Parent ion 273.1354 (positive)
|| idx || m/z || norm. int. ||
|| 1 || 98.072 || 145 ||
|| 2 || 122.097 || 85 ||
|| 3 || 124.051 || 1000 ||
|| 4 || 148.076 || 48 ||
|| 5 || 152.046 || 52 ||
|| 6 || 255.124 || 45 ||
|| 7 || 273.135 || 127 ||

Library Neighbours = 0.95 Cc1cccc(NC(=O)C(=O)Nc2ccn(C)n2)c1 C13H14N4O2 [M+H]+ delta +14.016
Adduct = [M+H]+
Neutral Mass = 272.1273
Candidate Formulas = C11H17FN4O3 (-1.3 ppm), C14H16N4O2 (+2.9 ppm), C13H21ClN2O2 (-3.8 ppm), C8H18F2N4O4 (-5.5 ppm), C10H22ClFN2O3 (-8.0 ppm); 19 CHNOPSFCl formulas within 10 ppm
Formula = C14H16N4O2
Fragments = 124.051 C5H6N3O+, 122.097 C8H12N+, 98.072 C4H8N3+
Smiles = Cc1cc(C)cc(NC(=O)C(=O)Nc2ccn(C)n2)c1
Instrument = Bruker timsTOF Pro 2
Collision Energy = 20 eV
Ccs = 172.3
